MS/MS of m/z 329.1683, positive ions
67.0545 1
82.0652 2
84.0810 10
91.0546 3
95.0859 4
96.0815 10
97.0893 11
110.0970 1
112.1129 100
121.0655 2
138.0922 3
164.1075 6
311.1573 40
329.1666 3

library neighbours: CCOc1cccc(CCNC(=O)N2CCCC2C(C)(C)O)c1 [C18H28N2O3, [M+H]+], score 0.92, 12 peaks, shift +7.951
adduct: [M+H]+
formula: C16H22F2N2O3
precursor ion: C16H23F2N2O3+
fragments: 311.1573 C16H21F2N2O2+, 164.1075 C10H14NO+, 112.1129 C7H14N+, 97.0893 C6H11N+, 96.0815 C6H10N+, 95.0859 C7H11+, 84.0810 C5H10N+
smiles: OC(C)(C)C1CCCN1C(=O)NCCOc1ccc(F)cc1F
instrument: Bruker timsTOF Pro 2
collision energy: 20/40/60 eV combined
ccs: 175.7
